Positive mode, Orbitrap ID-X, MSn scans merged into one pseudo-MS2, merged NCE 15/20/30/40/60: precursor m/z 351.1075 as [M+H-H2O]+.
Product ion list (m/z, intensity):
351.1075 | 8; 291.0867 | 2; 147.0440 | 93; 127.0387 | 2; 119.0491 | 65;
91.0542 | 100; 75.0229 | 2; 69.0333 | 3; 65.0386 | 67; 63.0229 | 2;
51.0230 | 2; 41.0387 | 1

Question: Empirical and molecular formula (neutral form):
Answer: C17H20O9
Question: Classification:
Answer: Phenylpropanoids and polyketides > Cinnamic acids and derivatives > Hydroxycinnamic acids and derivatives
Question: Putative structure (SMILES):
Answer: CC(=O)OC1C(O)C(CO)OC(O)C1OC(=O)C=Cc1ccc(O)cc1
Question: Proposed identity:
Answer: [4-acetyloxy-2,5-dihydroxy-6-(hydroxymethyl)oxan-3-yl] (E)-3-(4-hydroxyphenyl)prop-2-enoate
